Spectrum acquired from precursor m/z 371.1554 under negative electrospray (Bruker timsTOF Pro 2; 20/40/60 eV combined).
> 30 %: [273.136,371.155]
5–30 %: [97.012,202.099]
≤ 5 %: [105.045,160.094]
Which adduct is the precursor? [M-H]-
Top-ranked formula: C19H24N4O2S
Molecular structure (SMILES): CCNC(=O)c1ccc(N2CCC(NC(=O)c3ccc(C)s3)CC2)nc1
